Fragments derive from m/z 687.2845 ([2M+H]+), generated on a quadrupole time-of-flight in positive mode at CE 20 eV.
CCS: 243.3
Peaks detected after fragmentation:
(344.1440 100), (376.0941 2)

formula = C15H22FN3O3S
fragments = 344.1440 C15H23FN3O3S+
